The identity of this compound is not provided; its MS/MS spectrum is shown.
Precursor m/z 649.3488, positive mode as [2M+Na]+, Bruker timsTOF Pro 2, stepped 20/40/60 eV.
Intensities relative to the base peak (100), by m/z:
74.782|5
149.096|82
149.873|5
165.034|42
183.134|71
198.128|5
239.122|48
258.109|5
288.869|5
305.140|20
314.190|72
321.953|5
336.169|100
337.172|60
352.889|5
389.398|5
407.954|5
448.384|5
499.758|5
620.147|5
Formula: C18H23N3O2
Smiles: CCOc1ccccc1C(C)NC(=O)c1cnn2c1CCCC2
